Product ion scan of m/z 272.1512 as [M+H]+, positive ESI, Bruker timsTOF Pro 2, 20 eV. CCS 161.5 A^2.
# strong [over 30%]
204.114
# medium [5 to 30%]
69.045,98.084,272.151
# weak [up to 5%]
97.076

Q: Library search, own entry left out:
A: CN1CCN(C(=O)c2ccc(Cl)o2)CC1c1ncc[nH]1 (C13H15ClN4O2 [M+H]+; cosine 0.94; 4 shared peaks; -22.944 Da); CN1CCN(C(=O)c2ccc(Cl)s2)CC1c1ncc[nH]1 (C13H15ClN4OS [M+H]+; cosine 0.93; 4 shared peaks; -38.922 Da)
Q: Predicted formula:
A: C14H17N5O
Q: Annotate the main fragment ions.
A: 204.114 C11H14N3O+; 98.084 C5H10N2+; 69.045 C3H5N2+
Q: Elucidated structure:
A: C1CN(C(=O)c2ccncc2)CC(c2ncc[nH]2)N1C
